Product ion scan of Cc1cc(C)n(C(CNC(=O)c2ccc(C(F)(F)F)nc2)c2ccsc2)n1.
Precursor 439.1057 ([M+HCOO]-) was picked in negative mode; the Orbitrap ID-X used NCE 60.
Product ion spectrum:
mz,intensity,formula
41.9980,104,CNO-
44.9977,41,
82.9955,22,
95.0608,999,C5H7N2-
122.0063,41,
146.0216,462,C6H3F3N-
150.0011,100,
190.0114,20,
191.0640,31,
297.0307,34,
